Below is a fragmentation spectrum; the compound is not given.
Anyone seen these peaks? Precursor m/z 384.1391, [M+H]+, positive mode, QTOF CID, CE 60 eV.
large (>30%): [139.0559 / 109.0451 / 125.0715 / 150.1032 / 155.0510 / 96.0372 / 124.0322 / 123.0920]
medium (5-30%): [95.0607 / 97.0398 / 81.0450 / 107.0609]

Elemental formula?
C17H22FN3O4S
Which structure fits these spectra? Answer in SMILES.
O(C)c1ccc(S(=O)(=O)N2CCOC(c3cnn(CC)c3)C2)c(C)c1F
